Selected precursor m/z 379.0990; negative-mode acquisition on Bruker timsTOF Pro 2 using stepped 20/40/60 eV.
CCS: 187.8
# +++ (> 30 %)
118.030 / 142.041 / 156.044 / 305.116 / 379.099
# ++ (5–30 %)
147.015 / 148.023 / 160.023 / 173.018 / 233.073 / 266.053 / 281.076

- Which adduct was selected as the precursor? [M-H]-
- Molecule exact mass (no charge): 380.1055
- Molecular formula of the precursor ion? C18H15N6O2S-
- Annotated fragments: 148.023 C8H6NS-, 147.015 C8H5NS-, 118.030 C7H4NO-
- Suggest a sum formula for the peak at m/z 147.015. C8H5NS-
- What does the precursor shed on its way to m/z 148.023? C10H9N5O2
- Which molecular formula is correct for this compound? C18H16N6O2S
- how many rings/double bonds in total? 14
- Identify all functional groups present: amide, methoxy, thioether, benzene ring, pyrimidine
- Any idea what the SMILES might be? COc1ccc(CNC(=O)CSc2nc3ccccc3c3nnnn23)cc1
